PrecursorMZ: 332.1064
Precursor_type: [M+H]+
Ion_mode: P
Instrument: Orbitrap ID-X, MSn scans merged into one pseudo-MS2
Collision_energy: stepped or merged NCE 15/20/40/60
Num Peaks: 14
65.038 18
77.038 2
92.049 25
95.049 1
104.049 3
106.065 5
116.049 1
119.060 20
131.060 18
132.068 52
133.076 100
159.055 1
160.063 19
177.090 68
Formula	C16H17N3O3S
Smiles	Cc1ccc(S(=O)(=O)N2c3ccccc3NCC2C(N)=O)cc1
Name	1-[(4-methylphenyl)sulfonyl]-1,2,3,4-tetrahydro-2-quinoxalinecarboxamide
